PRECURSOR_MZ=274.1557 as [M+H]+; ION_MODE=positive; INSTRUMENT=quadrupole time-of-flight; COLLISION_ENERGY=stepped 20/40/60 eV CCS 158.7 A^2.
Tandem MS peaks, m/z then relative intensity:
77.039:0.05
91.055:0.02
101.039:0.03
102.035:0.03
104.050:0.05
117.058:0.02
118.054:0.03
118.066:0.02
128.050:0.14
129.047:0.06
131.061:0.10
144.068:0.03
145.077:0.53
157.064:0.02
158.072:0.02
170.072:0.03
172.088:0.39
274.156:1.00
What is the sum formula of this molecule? C15H19N3O2. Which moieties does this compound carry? methoxy; aniline nitrogen; benzene ring; morpholine; pyrimidine. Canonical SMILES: COCCC1COCCN1c1ncnc2ccccc12.
